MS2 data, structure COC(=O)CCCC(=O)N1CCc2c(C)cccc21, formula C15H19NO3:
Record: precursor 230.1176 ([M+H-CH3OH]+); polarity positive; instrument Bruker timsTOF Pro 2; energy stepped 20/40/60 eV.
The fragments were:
abundant (>30%)	202.1233 142.0657
less abundant (5-30%)	230.1181 115.0544 117.0576 132.0812 160.0764 116.0508 134.0966 118.0662 119.0736 140.0495
low abundance (<5%)	184.1125 145.0525 159.1049
